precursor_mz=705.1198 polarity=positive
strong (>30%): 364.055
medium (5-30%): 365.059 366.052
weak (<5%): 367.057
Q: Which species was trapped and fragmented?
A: [2M+Na]+
Q: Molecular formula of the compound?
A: C17H15N3OS2
Q: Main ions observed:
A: 364.055 C17H15N3NaOS2+
Q: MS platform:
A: Bruker timsTOF Pro 2
Q: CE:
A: stepped 20/40/60 eV
Q: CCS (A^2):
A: 285.8
